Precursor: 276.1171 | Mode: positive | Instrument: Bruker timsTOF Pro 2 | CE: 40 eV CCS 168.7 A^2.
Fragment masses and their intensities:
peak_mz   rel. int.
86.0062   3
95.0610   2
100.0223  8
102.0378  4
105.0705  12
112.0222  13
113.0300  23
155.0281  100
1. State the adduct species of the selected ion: [M+H]+
2. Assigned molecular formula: C14H17N3OS
3. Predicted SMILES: Cc1ccc(CNC(=O)NCc2scnc2C)cc1
